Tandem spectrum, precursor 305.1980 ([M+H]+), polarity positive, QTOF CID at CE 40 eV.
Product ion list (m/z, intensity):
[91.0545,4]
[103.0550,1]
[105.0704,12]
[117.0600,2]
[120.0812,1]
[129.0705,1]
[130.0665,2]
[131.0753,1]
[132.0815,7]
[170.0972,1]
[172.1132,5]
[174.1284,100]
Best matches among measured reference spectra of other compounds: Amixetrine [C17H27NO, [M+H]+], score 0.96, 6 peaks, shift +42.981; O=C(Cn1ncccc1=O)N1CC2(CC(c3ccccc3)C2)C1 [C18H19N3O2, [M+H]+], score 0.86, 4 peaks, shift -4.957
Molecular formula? C16H24N4O2
Give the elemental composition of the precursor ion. C16H25N4O2+
Which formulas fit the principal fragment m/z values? 174.1284 C12H16N+; 172.1132 C12H14N+; 132.0815 C9H10N+; 105.0704 C8H9+; 91.0545 C7H7+
DBE: 7
Substructures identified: amide; imide; secondary amine; tertiary amine; urea; benzene ring; pyrrolidine
Proposed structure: CNC(=O)NC(=O)CNC(CN1CCCC1)c1ccccc1
